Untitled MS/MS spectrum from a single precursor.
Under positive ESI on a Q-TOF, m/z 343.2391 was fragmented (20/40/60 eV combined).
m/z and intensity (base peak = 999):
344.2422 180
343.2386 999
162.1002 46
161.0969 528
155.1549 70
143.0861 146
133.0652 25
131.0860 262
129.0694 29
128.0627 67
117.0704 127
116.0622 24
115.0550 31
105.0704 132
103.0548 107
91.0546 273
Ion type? [M+H]+. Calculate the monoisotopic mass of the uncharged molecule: 342.2307. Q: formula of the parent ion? C21H31N2O2+. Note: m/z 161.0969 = C11H13O+. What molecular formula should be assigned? C21H30N2O2. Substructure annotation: amide; secondary amine; benzene ring; piperidine; pyrrolidine. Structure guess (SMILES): O=C(N1CCC(C2CCNC2)CC1)C1(c2ccccc2)CCOCC1.
